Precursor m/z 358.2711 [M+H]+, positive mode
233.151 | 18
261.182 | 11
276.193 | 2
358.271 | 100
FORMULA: C19H31N7
SMILES: CC(C)Nc1nc(N2CCN(C3CCCCC3)CC2)nc2c1cnn2C
NAME: 6-(4-CYCLOHEXYLPIPERAZIN-1-YL)-1-METHYL-N-(PROPAN-2-YL)-1H-PYRAZOLO[3,4-D]PYRIMIDIN-4-AMINE
INSTRUMENT: Orbitrap ID-X
COLLISION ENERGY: 20% (normalized)
